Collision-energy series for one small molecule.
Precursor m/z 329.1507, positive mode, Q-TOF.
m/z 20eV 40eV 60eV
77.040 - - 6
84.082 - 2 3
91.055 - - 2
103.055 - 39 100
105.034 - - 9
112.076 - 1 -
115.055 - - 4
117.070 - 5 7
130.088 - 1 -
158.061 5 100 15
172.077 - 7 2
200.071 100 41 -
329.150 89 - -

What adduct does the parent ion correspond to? [M+H]+. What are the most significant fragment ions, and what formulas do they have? 200.071 C12H10NO2+; 158.061 C10H8NO+. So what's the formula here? C18H20N2O4. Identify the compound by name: 3-methyl-1-[3-(5-phenyl-1,3-oxazol-2-yl)propanoyl]pyrrolidine-3-carboxylic acid. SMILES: CC1(C(=O)O)CCN(C(=O)CCc2ncc(-c3ccccc3)o2)C1.
